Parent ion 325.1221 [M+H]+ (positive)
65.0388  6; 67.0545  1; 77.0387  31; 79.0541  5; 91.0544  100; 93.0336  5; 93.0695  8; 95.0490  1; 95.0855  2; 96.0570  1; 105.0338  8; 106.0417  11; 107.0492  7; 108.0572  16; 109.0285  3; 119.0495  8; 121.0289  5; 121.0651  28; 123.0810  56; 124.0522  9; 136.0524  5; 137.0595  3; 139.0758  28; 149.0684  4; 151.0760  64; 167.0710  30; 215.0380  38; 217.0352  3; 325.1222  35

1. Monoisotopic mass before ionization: 324.1144
2. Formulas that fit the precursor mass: C15H20N2O4S (+1.4 ppm), C10H20F4N2O3S (+5.4 ppm), C12H22Cl2N4O2 (+8.8 ppm), C10H18F2N6O2S (-9.8 ppm); 59 CHNOPSFCl formulas within 10 ppm
3. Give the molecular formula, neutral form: C15H20N2O4S
4. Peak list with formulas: 151.0760 C9H11O2+, 123.0810 C8H11O+, 91.0544 C7H7+
5. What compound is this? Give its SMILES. c1(C)cc(OC)c(S(=O)(=O)n2ccnc2C(C)C)cc1OC
6. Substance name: 1-(2,5-dimethoxy-4-methylbenzenesulfonyl)-2-(propan-2-yl)-1H-imidazole
7. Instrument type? Bruker timsTOF Pro 2
8. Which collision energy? 20/40/60 eV combined
9. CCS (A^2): 170.4
